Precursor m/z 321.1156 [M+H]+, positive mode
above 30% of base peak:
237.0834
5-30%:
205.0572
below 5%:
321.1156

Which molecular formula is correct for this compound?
C15H14F2N4O2
Top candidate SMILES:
COC1CC(c2nnc(C)o2)N(c2c(F)cc(C#N)cc2F)C1
MS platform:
Orbitrap ID-X
Energy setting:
NCE 15%
